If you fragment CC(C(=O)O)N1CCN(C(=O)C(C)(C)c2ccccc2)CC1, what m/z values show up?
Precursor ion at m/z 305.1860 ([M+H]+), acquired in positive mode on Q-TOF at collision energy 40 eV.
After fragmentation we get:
m/e	relative abundance
159.114	4
119.086	100
113.108	11
91.055	60
